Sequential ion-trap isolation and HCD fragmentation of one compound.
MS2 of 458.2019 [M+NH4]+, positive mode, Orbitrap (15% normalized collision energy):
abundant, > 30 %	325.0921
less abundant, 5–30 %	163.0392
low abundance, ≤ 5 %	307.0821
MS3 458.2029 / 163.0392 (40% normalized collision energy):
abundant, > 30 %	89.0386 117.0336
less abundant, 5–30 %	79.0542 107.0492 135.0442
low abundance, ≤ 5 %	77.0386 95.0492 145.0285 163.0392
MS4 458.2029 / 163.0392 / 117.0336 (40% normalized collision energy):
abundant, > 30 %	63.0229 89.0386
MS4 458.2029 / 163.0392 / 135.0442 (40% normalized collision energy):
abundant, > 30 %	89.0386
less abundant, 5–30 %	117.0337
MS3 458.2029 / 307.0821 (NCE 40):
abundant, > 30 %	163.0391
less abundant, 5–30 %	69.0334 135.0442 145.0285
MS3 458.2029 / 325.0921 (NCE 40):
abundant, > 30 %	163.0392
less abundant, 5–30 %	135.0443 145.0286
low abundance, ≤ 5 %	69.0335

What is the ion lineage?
C21H32NO10+, minus C12H25NO7 gives C9H7O3+, minus CH2O2 gives C8H5O+
C21H32NO10+, minus C12H25NO7 gives C9H7O3+, minus CO gives C8H7O2+
C21H32NO10+, minus C6H17NO3 gives C15H15O7+
C21H32NO10+, minus C6H15NO2 gives C15H17O8+
- What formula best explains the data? C21H28O10
- Name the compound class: Phenylpropanoids and polyketides > Cinnamic acids and derivatives > Hydroxycinnamic acids and derivatives
- Structural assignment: O=C(C=Cc1ccc(O)c(O)c1)OC1C(OC2CCCCC2O)OC(CO)C(O)C1O
- Can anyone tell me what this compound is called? Grandidentoside
- Reported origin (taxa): Populus grandidentata
